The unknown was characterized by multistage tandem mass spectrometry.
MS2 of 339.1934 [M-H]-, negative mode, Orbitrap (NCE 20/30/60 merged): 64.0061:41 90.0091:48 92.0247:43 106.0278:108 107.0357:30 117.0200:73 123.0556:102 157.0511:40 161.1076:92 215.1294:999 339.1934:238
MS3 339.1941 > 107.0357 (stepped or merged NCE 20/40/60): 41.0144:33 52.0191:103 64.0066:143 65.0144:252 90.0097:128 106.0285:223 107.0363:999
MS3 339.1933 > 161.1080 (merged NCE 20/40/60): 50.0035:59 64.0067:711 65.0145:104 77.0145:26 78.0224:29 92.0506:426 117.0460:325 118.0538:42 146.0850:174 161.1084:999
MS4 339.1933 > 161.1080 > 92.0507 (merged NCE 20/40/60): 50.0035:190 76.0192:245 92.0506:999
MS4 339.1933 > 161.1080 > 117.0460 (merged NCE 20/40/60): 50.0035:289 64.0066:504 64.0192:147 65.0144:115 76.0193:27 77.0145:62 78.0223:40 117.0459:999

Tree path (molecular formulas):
C18H23N6O- -(C14H20N2O)-> C4H3N4-
1. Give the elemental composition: C18H24N6O
2. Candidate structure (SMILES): CCCC(CCC)C(=O)Nc1c(C#N)cnn1-c1nc(C)cc(C)n1
3. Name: N-[1-(4,6-dimethylpyrimidin-2-yl)-4-cyanopyrazol-5-yl]-2-propylpentanamide
